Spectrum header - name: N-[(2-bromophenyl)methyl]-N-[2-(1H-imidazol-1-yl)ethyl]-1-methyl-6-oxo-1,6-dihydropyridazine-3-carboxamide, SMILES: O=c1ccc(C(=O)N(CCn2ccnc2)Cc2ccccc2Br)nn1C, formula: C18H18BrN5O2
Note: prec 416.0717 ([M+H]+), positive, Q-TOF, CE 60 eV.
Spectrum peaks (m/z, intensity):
168.965 100 C7H6Br+
90.047 14 C7H6+
89.039 7 C7H5+
